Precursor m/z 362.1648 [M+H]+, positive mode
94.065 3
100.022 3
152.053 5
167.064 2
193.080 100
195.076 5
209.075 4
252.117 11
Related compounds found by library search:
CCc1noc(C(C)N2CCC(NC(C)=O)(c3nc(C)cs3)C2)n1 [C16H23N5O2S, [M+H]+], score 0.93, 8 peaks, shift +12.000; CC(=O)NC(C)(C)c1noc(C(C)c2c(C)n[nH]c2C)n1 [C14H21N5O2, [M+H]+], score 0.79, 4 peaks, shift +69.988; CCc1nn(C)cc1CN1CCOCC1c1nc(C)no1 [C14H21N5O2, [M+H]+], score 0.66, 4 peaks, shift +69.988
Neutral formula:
C17H23N5O2S
Fragment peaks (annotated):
252.117 C12H18N3OS+, 209.075 C10H13N2OS+, 193.080 C10H13N2S+, 152.053 C8H10NS+, 100.022 C4H6NS+
Neutral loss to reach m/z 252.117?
C5H6N2O
Identify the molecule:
N-{1-[1-(3-cyclopropyl-1,2,4-oxadiazol-5-yl)ethyl]-3-(4-methyl-1,3-thiazol-2-yl)pyrrolidin-3-yl}acetamide
Assigned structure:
Cc1csc(C2(NC(C)=O)CCN(C(C)c3nc(C4CC4)no3)C2)n1
MS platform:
Bruker timsTOF Pro 2
CE:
40 eV
Collision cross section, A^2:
187.0
